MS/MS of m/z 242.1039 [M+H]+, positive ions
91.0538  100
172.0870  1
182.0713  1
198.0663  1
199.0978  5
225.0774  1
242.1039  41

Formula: C12H11N5O
Fragments: 199.0978 C11H11N4+; 91.0538 C7H7+
Diagnostic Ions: 91.0538 = benzyl/tropylium
Class: Organoheterocyclic compounds > Imidazopyrimidines > Purines and purine derivatives
Smiles: Nc1nc(OCc2ccccc2)c2[nH]cnc2n1
Name: o6-benzylguanine
Instrument: Orbitrap ID-X
Collision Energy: 20% (normalized)
